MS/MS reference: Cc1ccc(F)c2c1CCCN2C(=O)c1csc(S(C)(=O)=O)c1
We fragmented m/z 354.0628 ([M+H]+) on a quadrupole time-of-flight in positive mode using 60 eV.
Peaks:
190.965 (12), 188.968 (100), 164.051 (11), 149.064 (8), 148.056 (3), 138.072 (11), 136.056 (4), 135.047 (3), 131.073 (10), 130.066 (10), 125.978 (3), 111.979 (4), 109.983 (78), 109.045 (7), 97.983 (6), 91.054 (3), 84.974 (3), 81.987 (35), 69.987 (3), 68.979 (10)
Collision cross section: 175.5
